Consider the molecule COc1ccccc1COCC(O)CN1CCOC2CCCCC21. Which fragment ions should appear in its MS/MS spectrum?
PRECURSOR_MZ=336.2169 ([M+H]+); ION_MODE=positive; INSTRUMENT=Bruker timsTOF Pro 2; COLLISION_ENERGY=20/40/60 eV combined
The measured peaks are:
+++ (>30%): 91.0547 [C7H7+], 121.0653 [C8H9O+], 336.2173 [C19H30NO4+]
++ (5-30%): 93.0704 [C7H9+], 214.1444 [C11H20NO3+]
Ion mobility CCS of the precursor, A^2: 172.6
